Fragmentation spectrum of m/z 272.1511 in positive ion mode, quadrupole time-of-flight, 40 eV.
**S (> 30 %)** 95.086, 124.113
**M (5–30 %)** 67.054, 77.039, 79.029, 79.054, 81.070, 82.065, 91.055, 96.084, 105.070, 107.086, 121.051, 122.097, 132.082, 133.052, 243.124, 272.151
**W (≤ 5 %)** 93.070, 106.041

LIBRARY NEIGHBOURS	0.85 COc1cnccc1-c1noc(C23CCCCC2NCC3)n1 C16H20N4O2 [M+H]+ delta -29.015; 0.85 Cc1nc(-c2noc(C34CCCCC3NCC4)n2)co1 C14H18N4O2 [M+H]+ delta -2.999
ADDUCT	[M+H]+
FORMULA	C14H17N5O
FRAGMENTS	243.124 C13H15N4O+; 124.113 C8H14N+; 122.097 C8H12N+; 95.086 C7H11+; 79.054 C6H7+
GROUPS	secondary amine, pyrrolidine, pyrimidine
SMILES	c1cc(-c2noc(C34CCCCC3NCC4)n2)ncn1
